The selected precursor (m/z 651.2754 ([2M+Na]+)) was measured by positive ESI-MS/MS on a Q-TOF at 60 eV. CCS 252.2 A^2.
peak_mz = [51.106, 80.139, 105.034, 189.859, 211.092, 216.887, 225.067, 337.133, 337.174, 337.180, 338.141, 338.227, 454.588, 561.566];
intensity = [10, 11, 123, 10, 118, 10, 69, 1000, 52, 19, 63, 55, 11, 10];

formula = C18H19FN2O2
fragments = 105.034 C7H5O+
diagnostic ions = 105.034 = benzoyl
name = 6-fluoro-1-[3-(methoxymethyl)benzoyl]-4-methyl-1,2,3,4-tetrahydroquinoxaline
smiles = COCc1cccc(C(=O)N2CCN(C)c3cc(F)ccc32)c1
